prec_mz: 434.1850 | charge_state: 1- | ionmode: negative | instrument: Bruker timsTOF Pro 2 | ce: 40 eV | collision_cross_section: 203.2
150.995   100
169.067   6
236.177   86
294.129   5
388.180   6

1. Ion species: [M+HCOO]-
2. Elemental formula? C21H28ClN3O2
3. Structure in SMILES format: CC1CN(C(=O)C2CC23CCNCC3)CCN1C(=O)Cc1cccc(Cl)c1
